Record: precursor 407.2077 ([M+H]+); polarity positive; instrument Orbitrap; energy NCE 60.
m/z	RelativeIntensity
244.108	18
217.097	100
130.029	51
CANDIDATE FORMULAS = C23H26N4O3 (-0.2 ppm), C17H31ClF4N2O2 (-1.5 ppm), C16H32ClN6O2P (-2.1 ppm); 49 CHNOPSFCl formulas within 5 ppm
FORMULA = C23H26N4O3
SMILES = CCc1cccc(C)c1NC(=O)Cn1nc(N2CCOCC2)c2ccccc2c1=O
NAME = N-(2-ETHYL-6-METHYLPHENYL)-2-[4-(MORPHOLIN-4-YL)-1-OXO-1,2-DIHYDROPHTHALAZIN-2-YL]ACETAMIDE
